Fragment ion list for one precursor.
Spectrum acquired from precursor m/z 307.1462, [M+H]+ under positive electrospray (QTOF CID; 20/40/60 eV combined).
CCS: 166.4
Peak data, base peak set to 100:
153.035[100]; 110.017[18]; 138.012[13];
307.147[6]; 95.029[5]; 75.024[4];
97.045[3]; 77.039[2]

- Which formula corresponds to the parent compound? C16H19FN2O3
- Canonical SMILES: COc1cccc(F)c1C(=O)N1CCCC2C(=O)N(C)CC21
